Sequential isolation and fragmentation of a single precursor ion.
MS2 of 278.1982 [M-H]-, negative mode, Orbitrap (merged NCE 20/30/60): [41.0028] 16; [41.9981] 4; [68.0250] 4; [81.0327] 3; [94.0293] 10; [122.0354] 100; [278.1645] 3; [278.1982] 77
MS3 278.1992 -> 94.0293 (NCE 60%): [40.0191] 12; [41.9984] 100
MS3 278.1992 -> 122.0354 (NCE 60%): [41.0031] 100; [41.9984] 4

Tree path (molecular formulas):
C14H24N5O- -(C9H20N4)-> C5H4NO-
C14H24N5O- -(C9H20N2)-> C5H4N3O-
formula: C14H25N5O
smiles: CC(C)CC1CN(C)CCN1C(=O)CCc1cn[nH]n1
